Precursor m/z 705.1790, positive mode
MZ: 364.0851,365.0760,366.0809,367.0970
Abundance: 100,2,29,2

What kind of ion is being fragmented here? [2M+Na]+. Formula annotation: C15H17ClFN3O3. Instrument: Bruker timsTOF Pro 2. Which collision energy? 20 eV. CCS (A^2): 259.4.
